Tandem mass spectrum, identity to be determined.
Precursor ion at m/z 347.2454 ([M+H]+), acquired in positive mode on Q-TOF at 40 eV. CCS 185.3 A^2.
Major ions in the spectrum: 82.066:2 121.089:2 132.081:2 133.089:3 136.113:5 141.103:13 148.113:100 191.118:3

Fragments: 191.118 C11H15N2O+, 148.113 C10H14N+, 141.103 C7H13N2O+, 136.113 C9H14N+, 133.089 C9H11N+
Formula: C19H30N4O2
Rdbe: 7
Smiles: CC(=O)N1CCC(CN(C)C(=O)NCc2ccc(C)cc2N(C)C)C1
